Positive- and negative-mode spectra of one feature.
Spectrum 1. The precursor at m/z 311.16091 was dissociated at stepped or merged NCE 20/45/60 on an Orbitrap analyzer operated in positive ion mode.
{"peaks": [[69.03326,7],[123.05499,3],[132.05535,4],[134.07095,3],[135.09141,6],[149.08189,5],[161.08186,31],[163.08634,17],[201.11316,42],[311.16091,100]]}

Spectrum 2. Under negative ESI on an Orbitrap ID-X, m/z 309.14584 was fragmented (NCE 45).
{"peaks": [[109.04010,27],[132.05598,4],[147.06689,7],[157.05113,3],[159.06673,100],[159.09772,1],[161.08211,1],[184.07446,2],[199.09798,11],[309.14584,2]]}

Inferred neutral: 310.1536 from 311.16091 as [M+H]+; 310.1531 from 309.14584 as [M-H]-
Q: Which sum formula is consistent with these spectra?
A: C16H18N6O
Q: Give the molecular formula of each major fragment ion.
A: from the [M+H]+ precursor, 201.11316 C11H13N4+, 163.08634 C9H11N2O+, 161.08186 C8H9N4+, 149.08189 C7H9N4+, 135.09141 C8H11N2+
Q: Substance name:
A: 6-methyl-2-[(1-{6-methyl-5H-pyrrolo[3,2-d]pyrimidin-4-yl}azetidin-3-yl)methyl]-2,3-dihydropyridazin-3-one
Q: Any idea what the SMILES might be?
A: Cc1ccc(=O)n(CC2CN(c3ncnc4cc(C)[nH]c34)C2)n1
